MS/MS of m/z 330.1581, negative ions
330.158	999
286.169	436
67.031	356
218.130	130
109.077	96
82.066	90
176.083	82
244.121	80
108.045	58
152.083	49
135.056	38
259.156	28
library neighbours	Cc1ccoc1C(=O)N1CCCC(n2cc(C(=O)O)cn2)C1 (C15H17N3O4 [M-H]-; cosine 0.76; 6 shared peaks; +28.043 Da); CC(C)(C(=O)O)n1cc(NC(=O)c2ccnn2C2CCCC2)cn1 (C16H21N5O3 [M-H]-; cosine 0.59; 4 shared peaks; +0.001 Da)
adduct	[M-H]-
candidate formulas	C15H26ClN3O3 (-2.7 ppm), C16H21N5O3 (+2.8 ppm), C14H23F2N5S (+3.5 ppm), C13H25ClF3N3O (+4.7 ppm); 35 CHNOPSFCl formulas within 10 ppm
formula	C16H21N5O3
fragments	286.169 C15H20N5O-, 218.130 C12H16N3O-, 109.077 C6H9N2-, 82.066 C5H8N-, 67.031 C3H3N2-
rdbe	9
smiles	CCCn1nccc1C(=O)N1CCC(n2cc(C(=O)O)cn2)CC1
instrument	Bruker timsTOF Pro 2
collision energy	20/40/60 eV combined
ccs	194.6
